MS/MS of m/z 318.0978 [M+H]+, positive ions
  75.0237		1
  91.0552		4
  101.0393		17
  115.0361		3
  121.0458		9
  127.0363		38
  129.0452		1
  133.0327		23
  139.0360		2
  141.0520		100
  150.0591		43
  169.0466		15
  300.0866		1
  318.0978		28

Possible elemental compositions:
C14H17F2NO3S (+2.5 ppm), C11H22Cl2FN3S (+3.1 ppm), C11H16ClF4N3O (-4.0 ppm), C7H14F3N7O2S (+7.4 ppm), C16H16ClN3O2 (-8.1 ppm); 54 CHNOPSFCl formulas within 10 ppm
What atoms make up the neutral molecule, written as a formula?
C14H17F2NO3S
Compound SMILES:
O=C(CCc1ccc(F)c(F)c1)NCC1CCS(=O)(=O)C1
MS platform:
Bruker timsTOF Pro 2
Which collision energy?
stepped 20/40/60 eV
CCS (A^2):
167.1
